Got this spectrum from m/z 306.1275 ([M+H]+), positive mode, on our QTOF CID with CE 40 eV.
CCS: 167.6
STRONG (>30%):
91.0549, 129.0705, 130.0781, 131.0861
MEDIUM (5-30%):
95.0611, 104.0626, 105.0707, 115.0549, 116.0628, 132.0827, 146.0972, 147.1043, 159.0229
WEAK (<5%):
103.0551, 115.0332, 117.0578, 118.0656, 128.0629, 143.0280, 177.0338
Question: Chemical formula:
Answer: C15H19N3O2S
Question: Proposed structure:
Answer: CCn1cnc(S(=O)(=O)N2CCc3ccccc3C2C)c1
Question: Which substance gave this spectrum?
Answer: 2-[(1-ethyl-1H-imidazol-4-yl)sulfonyl]-1-methyl-1,2,3,4-tetrahydroisoquinoline
